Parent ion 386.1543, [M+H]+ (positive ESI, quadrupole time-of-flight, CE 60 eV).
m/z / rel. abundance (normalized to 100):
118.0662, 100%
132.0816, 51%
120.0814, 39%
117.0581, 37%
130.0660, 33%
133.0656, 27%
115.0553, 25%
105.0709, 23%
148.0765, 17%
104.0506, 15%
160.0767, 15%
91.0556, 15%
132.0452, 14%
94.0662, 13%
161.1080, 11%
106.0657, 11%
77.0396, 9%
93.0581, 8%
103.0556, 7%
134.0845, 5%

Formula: C20H23N3O3S
Smiles: O=C1CCCc2cc(S(=O)(=O)N3CCC(Nc4ccccc4)C3)ccc2N1
